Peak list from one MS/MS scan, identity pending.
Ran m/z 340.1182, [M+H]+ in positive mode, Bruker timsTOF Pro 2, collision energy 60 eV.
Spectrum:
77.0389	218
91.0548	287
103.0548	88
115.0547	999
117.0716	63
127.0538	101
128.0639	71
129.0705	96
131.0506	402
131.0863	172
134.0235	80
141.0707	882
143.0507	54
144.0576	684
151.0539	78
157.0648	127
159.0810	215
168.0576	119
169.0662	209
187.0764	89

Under [M+H]+, neutral M equals 340.1182 - 1.0073 = 339.1109 Da.
Of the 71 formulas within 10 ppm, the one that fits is C19H17NO5 (+0.7 ppm, RDBE 12).
Formulas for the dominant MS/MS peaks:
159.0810 C11H11O+, loss of C8H7NO4
144.0576 C10H8O+, loss of C9H10NO4
141.0707 C11H9+, loss of C8H9NO5
131.0506 C9H7O+, loss of C10H11NO4
115.0547 C9H7+, loss of C10H11NO5
91.0548 C7H7+, loss of C12H11NO5
77.0389 C6H5+, loss of C13H13NO5; phenyl
Cleavage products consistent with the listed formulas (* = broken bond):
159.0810 *C1CC12CCOc1ccccc12
144.0576 *CC1(*)CCOc2ccccc21
131.0506 *C1(*)CCOc2ccccc21
77.0389 *c1ccccc1*
Our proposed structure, O=C(O)c1cc(NC(=O)C2CC23CCOc2ccccc23)ccc1O, matches the formula C19H17NO5.
